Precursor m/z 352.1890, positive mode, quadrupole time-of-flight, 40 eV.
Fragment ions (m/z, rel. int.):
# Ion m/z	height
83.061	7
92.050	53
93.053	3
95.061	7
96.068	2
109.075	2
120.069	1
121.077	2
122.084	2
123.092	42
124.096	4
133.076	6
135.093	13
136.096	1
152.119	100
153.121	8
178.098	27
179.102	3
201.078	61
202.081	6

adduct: [M+H]+
neutral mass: 351.1808
precursor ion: C18H22N7O+
fragments: 201.078 C10H9N4O+, 152.119 C8H14N3+, 92.050 C6H6N+
formula: C18H21N7O
rdbe: 12
groups: urea, pyridine, pyrrolidine, imidazole, pyrazole
smiles: Cn1ccnc1C1CCN(C(=O)Nc2ccn(Cc3ccncc3)n2)C1
